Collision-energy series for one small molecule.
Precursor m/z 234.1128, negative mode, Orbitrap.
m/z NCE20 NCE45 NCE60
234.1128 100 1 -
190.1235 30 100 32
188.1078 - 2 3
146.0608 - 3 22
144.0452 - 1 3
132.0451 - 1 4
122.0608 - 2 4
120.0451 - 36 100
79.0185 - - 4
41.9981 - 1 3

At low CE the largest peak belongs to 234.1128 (C13H16NO3-); by high CE, 120.0451 (C7H6NO-) is largest.
ADDUCT	[M-H]-
FORMULA	C13H17NO3
SMILES	CC(C)C1CCc2[nH]c(=O)c(C(=O)O)cc2C1
